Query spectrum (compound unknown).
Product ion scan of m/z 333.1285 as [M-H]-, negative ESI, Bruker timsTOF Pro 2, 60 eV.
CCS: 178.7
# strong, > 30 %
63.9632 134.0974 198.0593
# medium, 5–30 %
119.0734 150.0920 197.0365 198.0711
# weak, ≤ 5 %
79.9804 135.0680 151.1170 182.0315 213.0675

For [M-H]- the neutral molecule weighs 333.1285 + 1.0073 = 334.1358.
Formula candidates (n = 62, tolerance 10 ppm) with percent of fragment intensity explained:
C14H23FN2O4S -1.4 ppm, 97%
C8H24FN6O3PS +1.7 ppm, 97%
C17H22N2O3S +2.0 ppm, 98%
C11H23N6O2PS +5.1 ppm, 98%
Coverage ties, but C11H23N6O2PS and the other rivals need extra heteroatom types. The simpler C17H22N2O3S is right (+2.0 ppm; RDBE 8).
Consistent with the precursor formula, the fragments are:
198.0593 C9H12NO2S-, loss of C8H9NO
135.0680 C8H9NO-, loss of C9H12NO2S
134.0974 C9H12N-, loss of C8H9NO3S
63.9632 O2S-, loss of C17H21N2O
Which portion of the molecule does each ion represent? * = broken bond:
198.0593 *S(=O)(=O)c1ccc(C)c(N(C)C)c1
135.0680 *NC(CO)c1ccccc1
134.0974 *c1ccc(C)c(N(C)C)c1
So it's Cc1ccc(S(=O)(=O)NC(CO)c2ccccc2)cc1N(C)C, which fits C17H22N2O3S.
